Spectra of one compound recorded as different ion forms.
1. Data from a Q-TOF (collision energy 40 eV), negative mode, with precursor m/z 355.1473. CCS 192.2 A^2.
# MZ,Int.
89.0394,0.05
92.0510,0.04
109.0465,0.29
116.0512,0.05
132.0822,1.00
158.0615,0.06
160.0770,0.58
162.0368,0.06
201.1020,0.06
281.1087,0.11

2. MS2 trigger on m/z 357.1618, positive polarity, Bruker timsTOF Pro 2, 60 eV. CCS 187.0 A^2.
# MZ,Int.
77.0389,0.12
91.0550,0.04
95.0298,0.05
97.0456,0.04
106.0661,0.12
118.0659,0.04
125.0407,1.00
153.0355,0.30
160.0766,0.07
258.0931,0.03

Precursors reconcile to 356.1546 from 355.1473 as [M-H]-, 356.1545 from 357.1618 as [M+H]+.
formula: C20H21FN2O3
fragments: from the [M-H]- precursor, 281.1087 C20H13N2-; 162.0368 C9H5FNO-; 160.0770 C10H10NO-; 132.0822 C9H10N-; 109.0465 C7H6F-
smiles: CCN(Cc1ccc(C(=O)O)cc1F)C1CCN(c2ccccc2)C1=O
